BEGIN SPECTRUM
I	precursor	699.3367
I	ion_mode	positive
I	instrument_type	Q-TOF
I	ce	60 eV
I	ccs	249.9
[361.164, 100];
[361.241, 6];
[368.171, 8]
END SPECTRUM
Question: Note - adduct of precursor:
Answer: [2M+Na]+
Question: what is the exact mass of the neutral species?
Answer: 338.1743
Question: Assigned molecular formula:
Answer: C19H22N4O2
